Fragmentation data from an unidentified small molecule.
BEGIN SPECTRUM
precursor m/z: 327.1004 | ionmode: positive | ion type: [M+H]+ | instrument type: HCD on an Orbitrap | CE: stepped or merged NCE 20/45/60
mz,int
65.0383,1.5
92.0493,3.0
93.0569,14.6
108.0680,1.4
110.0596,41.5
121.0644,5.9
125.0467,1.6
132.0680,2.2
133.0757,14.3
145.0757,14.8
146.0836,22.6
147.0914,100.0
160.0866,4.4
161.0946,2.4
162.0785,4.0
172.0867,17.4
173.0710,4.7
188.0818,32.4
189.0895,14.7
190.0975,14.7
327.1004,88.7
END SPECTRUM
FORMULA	C17H15ClN4O
SMILES	Cc1ccn2c(C(=O)NN=Cc3ccc(Cl)cc3)c(C)nc2c1
